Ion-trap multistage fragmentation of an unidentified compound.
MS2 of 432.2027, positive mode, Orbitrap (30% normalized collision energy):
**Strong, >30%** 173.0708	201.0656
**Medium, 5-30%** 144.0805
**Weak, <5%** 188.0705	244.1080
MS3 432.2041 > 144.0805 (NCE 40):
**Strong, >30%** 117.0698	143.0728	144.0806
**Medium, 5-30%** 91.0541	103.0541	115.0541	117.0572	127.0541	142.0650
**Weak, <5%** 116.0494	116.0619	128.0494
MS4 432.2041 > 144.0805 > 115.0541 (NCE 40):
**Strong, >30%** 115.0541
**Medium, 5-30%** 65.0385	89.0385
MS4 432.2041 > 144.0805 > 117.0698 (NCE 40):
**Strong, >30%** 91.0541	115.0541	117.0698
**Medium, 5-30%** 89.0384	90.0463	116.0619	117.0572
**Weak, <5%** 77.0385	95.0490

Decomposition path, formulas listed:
C24H26N5O3+ -(C14H16N4O3)-> C10H10N+ -(CH3N)-> C9H7+
C24H26N5O3+ -(C14H16N4O3)-> C10H10N+ -(CHN)-> C9H9+
adduct	[M+H]+
formula	C24H25N5O3
class	Carboxylic acids and derivatives
smiles	CC(NC(=O)C(C)n1cnc2ccccc2c1=O)C(=O)NCCc1c[nH]c2ccccc12
